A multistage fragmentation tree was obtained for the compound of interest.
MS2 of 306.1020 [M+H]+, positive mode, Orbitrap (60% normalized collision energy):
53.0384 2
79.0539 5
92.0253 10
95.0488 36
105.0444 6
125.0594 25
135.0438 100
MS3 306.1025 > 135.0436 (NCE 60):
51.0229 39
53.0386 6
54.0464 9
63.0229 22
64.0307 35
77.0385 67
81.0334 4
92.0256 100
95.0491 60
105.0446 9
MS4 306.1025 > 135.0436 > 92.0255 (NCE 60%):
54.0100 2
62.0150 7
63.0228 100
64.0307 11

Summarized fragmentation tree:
C13H16N5O2S+ -(C5H9N5S)-> C8H7O2+ -(C2H3O)-> C6H4O+
Formula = C13H15N5O2S
Smiles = COc1ccc(C(=O)N2CCSCC2c2nn[nH]n2)cc1
